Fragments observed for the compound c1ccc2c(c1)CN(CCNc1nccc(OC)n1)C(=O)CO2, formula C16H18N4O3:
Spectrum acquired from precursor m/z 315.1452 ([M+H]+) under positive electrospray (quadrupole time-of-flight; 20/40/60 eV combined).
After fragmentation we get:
91.0547[136] "C7H7+"
105.0345[37] "C7H5O+"
119.0497[241] "C8H7O+"
147.0448[63] "C9H7O2+"
152.0826[88] "C7H10N3O+"
160.0765[73] "C10H10NO+"
162.0921[51] "C10H12NO+"
172.0770[58] "C11H10NO+"
188.0714[41] "C11H10NO2+"
190.0872[999] "C11H12NO2+"
297.1355[848] "C16H17N4O2+"
315.1456[862] "C16H19N4O3+"
CCS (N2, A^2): 172.1
